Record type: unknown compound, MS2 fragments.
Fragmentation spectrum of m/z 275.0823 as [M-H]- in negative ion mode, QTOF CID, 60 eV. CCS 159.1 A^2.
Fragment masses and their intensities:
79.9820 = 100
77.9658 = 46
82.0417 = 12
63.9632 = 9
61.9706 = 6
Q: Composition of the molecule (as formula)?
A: C9H16N4O4S
Q: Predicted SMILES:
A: CCC(C)C(NS(=O)(=O)c1cnn(C)n1)C(=O)O
